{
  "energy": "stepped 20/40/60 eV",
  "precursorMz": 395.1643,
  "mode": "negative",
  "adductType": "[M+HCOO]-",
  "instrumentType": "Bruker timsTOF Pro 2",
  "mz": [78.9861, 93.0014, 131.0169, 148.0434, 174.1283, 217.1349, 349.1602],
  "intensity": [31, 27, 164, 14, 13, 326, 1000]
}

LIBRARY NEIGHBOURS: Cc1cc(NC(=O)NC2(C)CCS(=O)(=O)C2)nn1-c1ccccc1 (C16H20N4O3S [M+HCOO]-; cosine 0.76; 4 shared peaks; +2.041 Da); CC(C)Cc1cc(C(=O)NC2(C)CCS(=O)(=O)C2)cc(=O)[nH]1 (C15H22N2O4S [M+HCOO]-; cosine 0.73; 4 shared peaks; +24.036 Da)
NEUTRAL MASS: 350.1664
CANDIDATE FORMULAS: C18H26N2O3S (-0.9 ppm), C18H29ClF2S (+4.1 ppm), C17H31ClO3S (-6.1 ppm), C12H24FN6O3P (+8.4 ppm); 54 CHNOPSFCl formulas within 10 ppm
FORMULA: C18H26N2O3S
NEUTRAL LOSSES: CH2O2 (formic acid from the adduct) to 349.1602
SMILES: O=C(NC1CCCS(=O)(=O)C1)N1CCCCC1Cc1ccccc1
